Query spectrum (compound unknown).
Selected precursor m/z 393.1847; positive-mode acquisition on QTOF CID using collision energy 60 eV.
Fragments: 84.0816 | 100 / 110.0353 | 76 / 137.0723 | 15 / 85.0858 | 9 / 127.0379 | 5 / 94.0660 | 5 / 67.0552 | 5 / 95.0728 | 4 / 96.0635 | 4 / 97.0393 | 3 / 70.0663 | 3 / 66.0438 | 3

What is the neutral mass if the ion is [M+H]+? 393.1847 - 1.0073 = 392.1774 Da.
Of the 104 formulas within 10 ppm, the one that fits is C18H22F2N6O2 (+0.5 ppm, RDBE 10).
Fragment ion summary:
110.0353 C4H4N3O+, loss of C14H19F2N3O
97.0393 C4H5N2O+, loss of C14H18F2N4O
84.0816 C5H10N+, loss of C13H13F2N5O2; tetrahydropyridinium (piperidine type)
70.0663 C4H8N+, loss of C14H15F2N5O2
67.0552 C5H7+, loss of C13H16F2N6O2
Cleaved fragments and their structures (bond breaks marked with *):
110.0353 *C(=O)c1nnn(*)c1C
84.0816 *C1CCNCC1
70.0663 *CCNCC*
Verdict: Cc1c(C(=O)N(C)CC(=O)Nc2cc(F)cc(F)c2)nnn1C1CCNCC1 (formula C18H22F2N6O2).
